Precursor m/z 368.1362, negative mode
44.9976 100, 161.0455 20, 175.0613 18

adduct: [M+HCOO]-
formula: C17H17N5O2
smiles: n1(CC(=O)NCc2ccccc2)cnc2nc3n(c2c1=O)CCC3
instrument: Orbitrap ID-X
collision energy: NCE 60%
